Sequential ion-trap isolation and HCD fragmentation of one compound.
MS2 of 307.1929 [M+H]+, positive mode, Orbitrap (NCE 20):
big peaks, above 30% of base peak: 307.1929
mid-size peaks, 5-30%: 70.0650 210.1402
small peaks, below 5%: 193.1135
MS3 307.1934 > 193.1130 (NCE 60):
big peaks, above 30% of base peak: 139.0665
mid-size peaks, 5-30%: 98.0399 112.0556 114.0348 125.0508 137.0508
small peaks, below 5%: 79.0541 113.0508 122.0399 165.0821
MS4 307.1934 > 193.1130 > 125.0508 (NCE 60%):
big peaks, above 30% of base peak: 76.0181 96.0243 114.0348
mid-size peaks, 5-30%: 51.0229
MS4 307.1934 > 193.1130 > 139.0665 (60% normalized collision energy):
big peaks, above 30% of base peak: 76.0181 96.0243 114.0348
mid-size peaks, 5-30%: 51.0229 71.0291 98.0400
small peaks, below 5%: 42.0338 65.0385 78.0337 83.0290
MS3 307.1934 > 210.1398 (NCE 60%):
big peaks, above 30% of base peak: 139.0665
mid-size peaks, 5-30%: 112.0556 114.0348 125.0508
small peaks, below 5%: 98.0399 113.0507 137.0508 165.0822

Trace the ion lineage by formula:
C16H24FN4O+ -(C5H10N2O)-> C11H14FN2+ -(C5H8)-> C6H6FN2+
C16H24FN4O+ -(C5H10N2O)-> C11H14FN2+ -(C4H6)-> C7H8FN2+
C16H24FN4O+ -(C5H7NO)-> C11H17FN3+
{"formula": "C16H23FN4O", "smiles": "O=C(NCC1CCCN(c2ccc(F)cn2)C1)C1CCCN1"}
